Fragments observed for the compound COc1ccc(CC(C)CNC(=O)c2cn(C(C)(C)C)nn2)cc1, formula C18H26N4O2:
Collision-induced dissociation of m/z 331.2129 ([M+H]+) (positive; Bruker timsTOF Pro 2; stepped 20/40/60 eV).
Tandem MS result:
121.0652 [100] (C8H9O+); 131.0735 [27]; 162.0918 [33] (C10H12NO+); 190.0869 [35] (C11H12NO2+); 202.1233 [28]; 212.1078 [29]; 247.1445 [25]; 275.1506 [67] (C14H19N4O2+)
